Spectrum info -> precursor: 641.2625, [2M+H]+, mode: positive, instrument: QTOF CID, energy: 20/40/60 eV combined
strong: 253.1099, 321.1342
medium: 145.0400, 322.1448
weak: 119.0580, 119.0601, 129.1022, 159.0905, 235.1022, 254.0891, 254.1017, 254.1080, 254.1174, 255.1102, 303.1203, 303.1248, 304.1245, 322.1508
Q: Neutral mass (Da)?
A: 320.1273
Q: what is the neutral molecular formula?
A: C18H16N4O2
Q: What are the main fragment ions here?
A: 321.1342 C18H17N4O2+, 303.1248 C18H15N4O+, 253.1099 C14H13N4O+, 145.0400 C8H5N2O+
Q: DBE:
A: 13
Q: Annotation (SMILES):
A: O=C(Nc1ccc(NC(=O)C2CC2)cc1)c1ccc2[nH]cnc2c1
